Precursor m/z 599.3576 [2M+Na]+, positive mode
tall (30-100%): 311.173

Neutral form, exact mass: 288.1838. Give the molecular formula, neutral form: C17H24N2O2. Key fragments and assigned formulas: 311.173 C17H24N2NaO2+. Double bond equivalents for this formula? 7. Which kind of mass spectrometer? Bruker timsTOF Pro 2. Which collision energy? 60 eV. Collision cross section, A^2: 256.6.
